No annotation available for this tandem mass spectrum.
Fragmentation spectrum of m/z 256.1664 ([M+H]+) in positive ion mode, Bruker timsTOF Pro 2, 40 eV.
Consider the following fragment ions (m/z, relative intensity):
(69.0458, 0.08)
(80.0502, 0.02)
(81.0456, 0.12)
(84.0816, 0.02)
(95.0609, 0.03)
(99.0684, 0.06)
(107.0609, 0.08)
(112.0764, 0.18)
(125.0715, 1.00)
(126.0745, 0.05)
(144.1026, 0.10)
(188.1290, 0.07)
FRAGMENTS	125.0715 C6H9N2O+; 112.0764 C6H10NO+; 81.0456 C4H5N2+
FORMULA	C12H21N3O3
RDBE	4
GROUPS	alcohol; methoxy; tertiary amine; morpholine; pyrazole
SMILES	COCC1CN(CC(O)Cn2cccn2)CCO1
